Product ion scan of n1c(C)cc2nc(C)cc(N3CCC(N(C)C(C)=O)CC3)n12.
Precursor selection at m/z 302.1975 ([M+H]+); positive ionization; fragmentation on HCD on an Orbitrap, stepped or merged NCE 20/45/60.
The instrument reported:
over 30%: 70.0650 [C4H8N+] 140.1070 [C8H14NO+] 302.1981 [C16H24N5O+] | 5 to 30%: 67.0541 [C5H7+] 112.0756 [C6H10NO+] 175.0979 [C9H11N4+] 229.1450 [C13H17N4+] | up to 5%: 56.0494 [C3H6N+] 82.0650 [C5H8N+] 148.0869 [C8H10N3+]
